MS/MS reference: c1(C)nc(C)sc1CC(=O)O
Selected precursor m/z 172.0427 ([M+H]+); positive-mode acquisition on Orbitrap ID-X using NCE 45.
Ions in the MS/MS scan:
    127.0447 : 100%
    126.0369 : 30%
    85.0103 : 26%
    70.9946 : 26%
    172.0427 : 19%
    86.0181 : 5%
    154.0318 : 5%
    113.0053 : 4%
    44.9791 : 4%
    58.9947 : 2%
